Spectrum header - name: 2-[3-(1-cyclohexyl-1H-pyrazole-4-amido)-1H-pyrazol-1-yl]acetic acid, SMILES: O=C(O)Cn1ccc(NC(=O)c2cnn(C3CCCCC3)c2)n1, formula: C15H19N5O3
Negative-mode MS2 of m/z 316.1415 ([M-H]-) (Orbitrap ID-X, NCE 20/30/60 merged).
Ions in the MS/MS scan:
Mass rel_int
316.141 34
272.152 14
192.114 100
190.073 14
149.108 7
67.030 8
41.998 49
